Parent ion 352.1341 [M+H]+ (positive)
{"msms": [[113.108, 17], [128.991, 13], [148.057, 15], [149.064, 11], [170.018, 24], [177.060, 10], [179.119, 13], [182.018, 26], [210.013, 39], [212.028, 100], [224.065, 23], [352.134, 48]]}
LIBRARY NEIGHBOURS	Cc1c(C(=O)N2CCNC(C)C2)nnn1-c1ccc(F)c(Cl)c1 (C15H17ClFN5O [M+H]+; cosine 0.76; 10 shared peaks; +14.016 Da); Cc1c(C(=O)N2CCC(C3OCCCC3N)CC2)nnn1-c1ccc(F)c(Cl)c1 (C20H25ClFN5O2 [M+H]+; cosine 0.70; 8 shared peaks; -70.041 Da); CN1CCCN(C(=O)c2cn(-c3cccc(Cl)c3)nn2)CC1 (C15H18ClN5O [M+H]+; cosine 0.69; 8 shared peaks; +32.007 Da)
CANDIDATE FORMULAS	C13H19F6NO3 (-0.3 ppm), C16H19ClFN5O (+1.7 ppm), C12H25F3NO3PS (+6.7 ppm); 75 CHNOPSFCl formulas within 10 ppm
FORMULA	C16H19ClFN5O
FRAGMENTS	128.991 C6H3ClF+; 113.108 C6H13N2+
SMILES	Cc1c(C(=O)N2CC(C)NC(C)C2)nnn1-c1ccc(F)c(Cl)c1
INSTRUMENT	Bruker timsTOF Pro 2
COLLISION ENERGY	stepped 20/40/60 eV
CCS	190.7
